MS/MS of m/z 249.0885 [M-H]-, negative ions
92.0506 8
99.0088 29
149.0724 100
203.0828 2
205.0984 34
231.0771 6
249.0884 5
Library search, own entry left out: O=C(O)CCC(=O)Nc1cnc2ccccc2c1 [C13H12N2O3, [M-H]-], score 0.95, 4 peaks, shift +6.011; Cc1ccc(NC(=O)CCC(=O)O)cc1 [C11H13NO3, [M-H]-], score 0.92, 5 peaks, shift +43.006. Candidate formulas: C12H14N2O4 (+1.7 ppm), C10H19FN2S2 (-6.4 ppm), C12H14F4O (-9.2 ppm); 16 CHNOPSFCl formulas within 10 ppm. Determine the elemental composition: C12H14N2O4. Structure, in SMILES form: OC(=O)CCC(=O)Nc1ccc(C(=O)NC)cc1. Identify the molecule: 3-{[4-(methylcarbamoyl)phenyl]carbamoyl}propanoic acid. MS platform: Bruker timsTOF Pro 2. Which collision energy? 20 eV. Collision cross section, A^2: 162.0.
